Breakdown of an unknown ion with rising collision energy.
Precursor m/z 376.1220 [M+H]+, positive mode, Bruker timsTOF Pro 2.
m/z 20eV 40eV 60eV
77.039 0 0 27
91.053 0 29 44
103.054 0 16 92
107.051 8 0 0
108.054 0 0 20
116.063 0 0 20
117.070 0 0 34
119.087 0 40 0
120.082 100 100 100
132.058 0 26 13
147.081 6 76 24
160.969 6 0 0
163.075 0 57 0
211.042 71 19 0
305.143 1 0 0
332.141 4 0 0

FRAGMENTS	211.042 C10H11O3S+; 147.081 C10H11O+; 132.058 C9H8O+; 120.082 C8H10N+; 119.087 C9H11+; 117.070 C9H9+; 116.063 C9H8+; 103.054 C8H7+
FORMULA	C19H21NO5S
SMILES	CC1(C)Cc2cc(S(=O)(=O)NC(Cc3ccccc3)C(=O)O)ccc2O1
